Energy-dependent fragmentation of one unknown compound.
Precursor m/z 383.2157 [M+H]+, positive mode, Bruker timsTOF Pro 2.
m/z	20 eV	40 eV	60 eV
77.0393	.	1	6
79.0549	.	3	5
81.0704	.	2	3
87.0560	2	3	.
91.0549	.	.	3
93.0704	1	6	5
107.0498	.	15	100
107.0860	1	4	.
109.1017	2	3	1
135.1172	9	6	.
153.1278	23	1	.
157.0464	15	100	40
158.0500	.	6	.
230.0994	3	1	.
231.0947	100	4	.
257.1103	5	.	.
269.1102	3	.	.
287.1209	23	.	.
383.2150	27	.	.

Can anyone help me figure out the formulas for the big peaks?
287.1209 C13H17F2N2O3+; 231.0947 C10H13F2N2O2+; 157.0464 C8H7F2O+; 153.1278 C10H17O+
Which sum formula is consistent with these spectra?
C20H28F2N2O3
Top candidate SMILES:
CN(Cc1ccc(OC(F)F)cc1)C(=O)NC1CCOC2(CCCCC2)C1
